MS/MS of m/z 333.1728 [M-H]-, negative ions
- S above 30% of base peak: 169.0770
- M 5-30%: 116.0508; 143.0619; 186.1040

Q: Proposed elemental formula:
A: C20H22N4O
Q: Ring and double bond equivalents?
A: 12
Q: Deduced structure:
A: CC(NC(=O)NCCc1ccccc1)c1nc(-c2ccccc2)c[nH]1
Q: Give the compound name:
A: 3-[1-(4-phenyl-1H-imidazol-2-yl)ethyl]-1-(2-phenylethyl)urea
Q: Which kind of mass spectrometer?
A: Bruker timsTOF Pro 2
Q: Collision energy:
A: 60 eV
Q: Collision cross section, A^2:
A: 184.7
